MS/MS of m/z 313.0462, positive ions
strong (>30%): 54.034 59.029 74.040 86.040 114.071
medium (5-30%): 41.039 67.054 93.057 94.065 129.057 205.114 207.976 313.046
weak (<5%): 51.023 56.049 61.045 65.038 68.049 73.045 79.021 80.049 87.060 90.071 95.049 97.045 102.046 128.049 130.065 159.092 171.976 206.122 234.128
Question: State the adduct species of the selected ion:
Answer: [M+H]+
Question: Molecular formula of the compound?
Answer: C12H14BrFN4
Question: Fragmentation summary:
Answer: 74.040 C3H5FN+, 61.045 C3H6F+, 59.029 C3H4F+, 54.034 C3H4N+, 41.039 C3H5+
Question: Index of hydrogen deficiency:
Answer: 7
Question: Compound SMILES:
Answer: n1nn(-c2ccccc2Br)cc1CNCCCF
Question: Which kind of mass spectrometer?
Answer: Orbitrap ID-X, MSn scans merged into one pseudo-MS2
Question: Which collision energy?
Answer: stepped or merged NCE 20/30/40/60
